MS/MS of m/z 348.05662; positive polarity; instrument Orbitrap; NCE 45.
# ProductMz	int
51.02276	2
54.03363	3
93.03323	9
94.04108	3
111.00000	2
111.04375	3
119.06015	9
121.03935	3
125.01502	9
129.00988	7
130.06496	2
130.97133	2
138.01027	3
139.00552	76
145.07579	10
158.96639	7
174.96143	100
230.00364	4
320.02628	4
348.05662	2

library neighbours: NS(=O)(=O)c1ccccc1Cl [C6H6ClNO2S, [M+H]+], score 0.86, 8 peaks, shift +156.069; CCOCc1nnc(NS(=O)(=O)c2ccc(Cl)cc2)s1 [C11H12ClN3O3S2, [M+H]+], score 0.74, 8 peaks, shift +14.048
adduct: [M+H]+
candidate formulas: C16H14ClN3O2S (-0.5 ppm), C12H17Cl2F2NO4 (-2.7 ppm), C12H15FN3O4PS (-3.3 ppm), C18H15Cl2NO2 (+3.9 ppm), C11H8F3N5O5 (+4.6 ppm); 54 CHNOPSFCl formulas within 5 ppm
formula: C16H14ClN3O2S
precursor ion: C16H15ClN3O2S+
fragments: 230.00364 C9H9ClNO2S+, 174.96143 C6H4ClO2S+, 158.96639 C6H4ClOS+, 145.07579 C9H9N2+, 125.01502 C7H6Cl+, 119.06015 C7H7N2+
smiles: O=S(=O)(c1ccccc1Cl)N1CC(n2cnc3ccccc32)C1
